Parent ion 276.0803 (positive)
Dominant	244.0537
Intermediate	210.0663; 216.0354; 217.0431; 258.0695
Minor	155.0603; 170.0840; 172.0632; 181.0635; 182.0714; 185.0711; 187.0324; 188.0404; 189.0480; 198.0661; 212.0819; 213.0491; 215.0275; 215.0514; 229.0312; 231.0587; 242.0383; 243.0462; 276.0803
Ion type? [M+H]+. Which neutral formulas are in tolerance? C13H13N3O2S (+0.6 ppm), C8H16F2NO5P (-1.4 ppm), C7H19Cl2N5S (-2.9 ppm), C10H11F2N3O4 (+4.6 ppm); 16 CHNOPSFCl formulas within 5 ppm. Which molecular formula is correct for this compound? C13H13N3O2S. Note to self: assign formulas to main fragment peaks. 258.0695 C13H12N3OS+, 244.0537 C12H10N3OS+, 243.0462 C12H9N3OS+, 217.0431 C11H9N2OS+, 216.0354 C11H8N2OS+, 212.0819 C12H10N3O+, 210.0663 C12H8N3O+, 182.0714 C11H8N3+. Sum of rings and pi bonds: 9. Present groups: methoxy; thioether; pyridine. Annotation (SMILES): COc1cc(-c2ccccn2)nc(C=NO)c1SC. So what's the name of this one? Collismycin A. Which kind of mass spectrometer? Orbitrap ID-X. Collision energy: 45% (normalized).
